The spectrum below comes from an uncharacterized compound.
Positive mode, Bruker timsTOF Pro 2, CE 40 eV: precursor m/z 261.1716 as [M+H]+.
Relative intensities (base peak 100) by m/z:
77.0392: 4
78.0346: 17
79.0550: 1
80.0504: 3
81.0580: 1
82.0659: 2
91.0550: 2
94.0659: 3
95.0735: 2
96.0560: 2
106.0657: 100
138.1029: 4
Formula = C14H20N4O
Name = 3-methyl-1-{1-[(1S)-1-(pyridin-2-yl)ethyl]-1H-1,2,3-triazol-4-yl}butan-2-ol
Smiles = CC(C)C(O)Cc1cn(C(C)c2ccccn2)nn1
